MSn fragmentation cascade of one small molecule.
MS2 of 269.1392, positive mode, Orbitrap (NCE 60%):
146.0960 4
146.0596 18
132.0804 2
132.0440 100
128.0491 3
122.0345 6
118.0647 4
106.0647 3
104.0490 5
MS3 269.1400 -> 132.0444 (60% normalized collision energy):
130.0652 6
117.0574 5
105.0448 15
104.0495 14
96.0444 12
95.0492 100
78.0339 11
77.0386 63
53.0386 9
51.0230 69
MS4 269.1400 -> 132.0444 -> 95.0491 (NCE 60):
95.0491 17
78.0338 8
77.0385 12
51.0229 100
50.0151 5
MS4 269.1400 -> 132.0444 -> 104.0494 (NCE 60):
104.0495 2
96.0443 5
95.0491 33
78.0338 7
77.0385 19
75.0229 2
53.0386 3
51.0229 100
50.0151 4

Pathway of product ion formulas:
C15H17N4O+ -(C7H11N3)-> C8H6NO+ -(CO)-> C7H6N+
adduct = [M+H]+
formula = C15H16N4O
smiles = O=C(Nc1cccnn1)N1CCCCc2ccccc21
